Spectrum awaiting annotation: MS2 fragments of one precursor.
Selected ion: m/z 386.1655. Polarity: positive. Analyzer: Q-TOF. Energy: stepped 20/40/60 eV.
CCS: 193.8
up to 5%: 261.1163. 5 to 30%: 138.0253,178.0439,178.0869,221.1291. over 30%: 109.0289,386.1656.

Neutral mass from [M+H]+: 386.1655 - 1.0073 = 385.1582 Da.
Accurate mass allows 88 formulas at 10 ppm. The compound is C19H23N5O2S (+2.5 ppm, 11 rings plus double bonds).
Diagnostic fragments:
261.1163 C13H17N4S+, loss of C6H7NO2
221.1291 C12H17N2O2+, loss of C7H7N3S
178.0869 C10H12NO2+, loss of C9H12N4S
178.0439 C8H8N3S+, loss of C11H16N2O2
138.0253 C6H6N2S+, loss of C13H18N3O2
109.0289 C6H5O2+, loss of C13H19N5S
Substructures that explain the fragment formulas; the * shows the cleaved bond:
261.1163 *C1CCN(Cc2nc(-c3cnn(C)c3)cs2)CC1
221.1291 *CN1CCC(NC(=O)c2ccoc2C)CC1
178.0439 *Cc1nc(-c2cnn(C)c2)cs1
109.0289 *C(=O)c1ccoc1C
Spectrum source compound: Cc1occc1C(=O)NC1CCN(Cc2nc(-c3cnn(C)c3)cs2)CC1, C19H23N5O2S.
